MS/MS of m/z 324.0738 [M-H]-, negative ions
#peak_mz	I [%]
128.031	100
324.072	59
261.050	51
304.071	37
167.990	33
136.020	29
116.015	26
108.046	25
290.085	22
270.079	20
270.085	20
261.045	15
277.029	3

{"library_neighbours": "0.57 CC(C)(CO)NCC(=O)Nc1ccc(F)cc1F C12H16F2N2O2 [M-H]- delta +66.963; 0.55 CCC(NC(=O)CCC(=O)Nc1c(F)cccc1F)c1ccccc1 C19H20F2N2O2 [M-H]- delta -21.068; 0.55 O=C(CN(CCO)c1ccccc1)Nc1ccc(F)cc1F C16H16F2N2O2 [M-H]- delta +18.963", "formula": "C13H13F2N5OS", "fragments": "136.020 C7H3FNO-, 128.031 C6H4F2N-, 116.015 C7H2NO-", "smiles": "O=C(CSCc1nnnn1C1CC1)Nc1ccc(F)cc1F", "name": "2-{[(1-cyclopropyl-1H-1,2,3,4-tetrazol-5-yl)methyl]sulfanyl}-N-(2,4-difluorophenyl)acetamide", "instrument": "Bruker timsTOF Pro 2", "collision_energy": "20 eV", "ccs": "165.5"}
